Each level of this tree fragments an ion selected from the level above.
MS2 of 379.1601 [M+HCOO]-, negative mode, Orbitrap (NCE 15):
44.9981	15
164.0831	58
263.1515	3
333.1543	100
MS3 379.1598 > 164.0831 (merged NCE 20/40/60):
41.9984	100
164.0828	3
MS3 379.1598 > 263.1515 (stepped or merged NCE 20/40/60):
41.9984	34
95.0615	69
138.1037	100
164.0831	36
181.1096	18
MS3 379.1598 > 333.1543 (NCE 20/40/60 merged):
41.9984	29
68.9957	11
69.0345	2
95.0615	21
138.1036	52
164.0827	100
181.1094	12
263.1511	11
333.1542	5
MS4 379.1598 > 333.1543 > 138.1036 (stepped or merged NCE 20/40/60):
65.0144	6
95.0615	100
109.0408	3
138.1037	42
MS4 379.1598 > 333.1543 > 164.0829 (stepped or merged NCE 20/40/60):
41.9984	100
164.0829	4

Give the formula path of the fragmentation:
C15H22F3N4O4- -(C7H12F3NO3)-> C8H10N3O-
C15H22F3N4O4- -(C2H3F3O2)-> C13H19N4O2-
C15H22F3N4O4- -(CH2O2)-> C14H20F3N4O2- -(C7H8F3NO2)-> C7H12N3-
C15H22F3N4O4- -(CH2O2)-> C14H20F3N4O2- -(C6H10F3NO)-> C8H10N3O-
Q: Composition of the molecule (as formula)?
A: C14H21F3N4O2
Q: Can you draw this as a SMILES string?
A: Cc1cc(CC(C)NC(=O)N2CCC(O)(C(F)(F)F)CC2)n[nH]1
